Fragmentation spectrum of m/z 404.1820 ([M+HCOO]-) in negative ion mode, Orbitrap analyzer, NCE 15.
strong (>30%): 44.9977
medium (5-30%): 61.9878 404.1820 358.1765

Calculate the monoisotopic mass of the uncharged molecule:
359.1845
Composition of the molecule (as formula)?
C19H25N3O4
Assign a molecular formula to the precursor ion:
C20H26N3O6-
Loss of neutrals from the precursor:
CH2O2 (formic acid from the adduct) to 358.1765
Compound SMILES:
CC(=O)NC1CCC(NC(=O)CN2C(=O)C3C4C=CC(C4)C3C2=O)CC1
